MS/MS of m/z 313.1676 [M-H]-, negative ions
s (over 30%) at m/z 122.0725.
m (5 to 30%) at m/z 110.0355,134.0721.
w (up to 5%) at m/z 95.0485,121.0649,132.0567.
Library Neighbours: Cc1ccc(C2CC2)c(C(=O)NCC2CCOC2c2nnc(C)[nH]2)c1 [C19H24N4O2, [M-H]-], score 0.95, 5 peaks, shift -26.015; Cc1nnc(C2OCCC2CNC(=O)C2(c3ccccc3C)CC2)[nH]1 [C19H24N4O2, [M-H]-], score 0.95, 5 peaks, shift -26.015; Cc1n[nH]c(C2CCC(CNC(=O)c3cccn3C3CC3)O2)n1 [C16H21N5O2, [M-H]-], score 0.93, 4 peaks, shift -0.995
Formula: C17H22N4O2
Fragments: 134.0721 C7H8N3-; 132.0567 C7H6N3-; 122.0725 C6H8N3-; 121.0649 C8H9O-; 110.0355 C4H4N3O-
Rdbe: 9
Smiles: Cc1ccc(C(=O)NCC2CCOC2c2nnc(C)[nH]2)c(C)c1
Instrument: Bruker timsTOF Pro 2
Collision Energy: 60 eV
Ccs: 180.5
